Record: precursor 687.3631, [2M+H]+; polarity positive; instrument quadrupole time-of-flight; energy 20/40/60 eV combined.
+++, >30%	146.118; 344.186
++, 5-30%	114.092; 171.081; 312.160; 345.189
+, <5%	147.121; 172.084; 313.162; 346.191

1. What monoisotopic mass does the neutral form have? 343.1784
2. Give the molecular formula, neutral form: C20H25NO4
3. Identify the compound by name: 1-[(2S,4R)-4-methoxy-2-(methoxymethyl)pyrrolidin-1-yl]-2-(7-methoxynaphthalen-1-yl)ethan-1-one
4. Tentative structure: COCC1CC(OC)CN1C(=O)Cc1cccc2ccc(OC)cc12
